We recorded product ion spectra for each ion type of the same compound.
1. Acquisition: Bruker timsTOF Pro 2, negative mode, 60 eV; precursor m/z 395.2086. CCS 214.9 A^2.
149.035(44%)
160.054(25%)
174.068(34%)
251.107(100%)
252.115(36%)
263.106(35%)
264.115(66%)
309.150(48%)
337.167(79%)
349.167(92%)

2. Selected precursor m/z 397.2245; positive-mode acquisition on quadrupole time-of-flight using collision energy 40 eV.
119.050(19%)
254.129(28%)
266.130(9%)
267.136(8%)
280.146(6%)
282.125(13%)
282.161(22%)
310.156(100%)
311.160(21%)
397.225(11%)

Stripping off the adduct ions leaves 396.2159 from 395.2086 as [M-H]-; 396.2172 from 397.2245 as [M+H]+.
Anyone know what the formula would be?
C22H28N4O3
Product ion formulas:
from the [M-H]- precursor, 349.167 C20H21N4O2-; 337.167 C19H21N4O2-; 264.115 C16H14N3O-; 252.115 C15H14N3O-; 174.068 C9H8N3O-
Write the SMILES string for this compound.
Cc1nc(N2CCOCC2)ccc1NC(=O)c1cccc(CN2CCOCC2)c1
